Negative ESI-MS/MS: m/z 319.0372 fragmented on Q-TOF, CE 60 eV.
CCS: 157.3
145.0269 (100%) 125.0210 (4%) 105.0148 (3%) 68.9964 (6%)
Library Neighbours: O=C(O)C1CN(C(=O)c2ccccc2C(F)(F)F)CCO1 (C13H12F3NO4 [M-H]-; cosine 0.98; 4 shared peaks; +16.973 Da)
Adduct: [M-H]-
Neutral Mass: 320.0442
Candidate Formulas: C14H9FN2O6 (0.0 ppm), C12H11F3N2O3S (+0.7 ppm), C18H12N2S2 (+0.9 ppm), C16H9N4O2P (-5.7 ppm), C12H8F4N2O4 (+7.7 ppm); 97 CHNOPSFCl formulas within 10 ppm
Formula: C12H11F3N2O3S
Precursor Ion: C12H10F3N2O3S-
Name: N-(3,5-dimethyl-1,2-oxazol-4-yl)-2-(trifluoromethyl)benzene-1-sulfonamide
Smiles: c1cccc(S(=O)(=O)Nc2c(C)noc2C)c1C(F)(F)F
